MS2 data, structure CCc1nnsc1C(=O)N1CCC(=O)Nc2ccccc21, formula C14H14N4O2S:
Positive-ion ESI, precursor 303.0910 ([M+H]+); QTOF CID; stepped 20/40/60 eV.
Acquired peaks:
Intense (30-100%): 303.092, 119.061, 147.056
Moderate (5-30%): 135.056
Faint (0-5%): 92.050, 113.007, 115.033, 221.075
CCS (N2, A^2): 166.7
